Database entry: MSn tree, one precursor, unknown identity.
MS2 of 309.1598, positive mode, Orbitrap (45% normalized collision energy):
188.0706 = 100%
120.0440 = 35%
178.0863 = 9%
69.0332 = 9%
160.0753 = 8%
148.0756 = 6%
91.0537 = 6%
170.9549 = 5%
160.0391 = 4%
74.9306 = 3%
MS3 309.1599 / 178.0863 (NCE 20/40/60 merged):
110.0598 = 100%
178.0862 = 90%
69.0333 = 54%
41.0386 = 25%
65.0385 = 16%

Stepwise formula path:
C19H21N2O2+, minus C9H9N gives C10H12NO2+
What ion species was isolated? [M+H]+
Formula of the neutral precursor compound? C19H20N2O2
SMILES: CCOc1ccccc1NC(=O)CCc1cccc2[nH]ccc12
Identified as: N-(2-ETHOXYPHENYL)-3-(1H-INDOL-4-YL)PROPANAMIDE
